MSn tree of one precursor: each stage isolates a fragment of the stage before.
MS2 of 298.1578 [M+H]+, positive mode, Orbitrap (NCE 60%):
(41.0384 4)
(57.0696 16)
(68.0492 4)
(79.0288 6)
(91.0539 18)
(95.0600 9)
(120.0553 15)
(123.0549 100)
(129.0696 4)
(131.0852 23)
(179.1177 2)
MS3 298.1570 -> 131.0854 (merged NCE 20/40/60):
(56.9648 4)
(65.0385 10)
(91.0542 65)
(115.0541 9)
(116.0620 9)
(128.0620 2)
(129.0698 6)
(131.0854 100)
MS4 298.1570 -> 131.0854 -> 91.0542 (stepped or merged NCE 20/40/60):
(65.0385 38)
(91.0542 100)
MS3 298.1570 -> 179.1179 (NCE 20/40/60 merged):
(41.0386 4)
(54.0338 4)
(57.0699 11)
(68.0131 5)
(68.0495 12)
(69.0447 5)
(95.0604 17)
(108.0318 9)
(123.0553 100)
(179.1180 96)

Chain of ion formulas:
C14H24N3O2S+ -(C4H9NOS)-> C10H15N2O+
Question: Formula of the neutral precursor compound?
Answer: C14H23N3O2S
Question: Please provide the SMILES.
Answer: CCc1c(C(=O)N2CC[S+]([O-])CC2)cnn1CC(C)C
